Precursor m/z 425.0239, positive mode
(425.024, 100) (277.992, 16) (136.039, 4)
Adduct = [M+H]+
Formula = C19H13BrN4O3
Fragments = 136.039 C7H6NO2+
Smiles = Oc1cccc(-c2nc3cnc(Br)cn3c2Nc2ccc3c(c2)OCO3)c1
Name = 3-{3-[(2H-1,3-BENZODIOXOL-5-YL)AMINO]-6-BROMOIMIDAZO[1,2-A]PYRAZIN-2-YL}PHENOL
Instrument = Orbitrap ID-X
Collision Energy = NCE 20
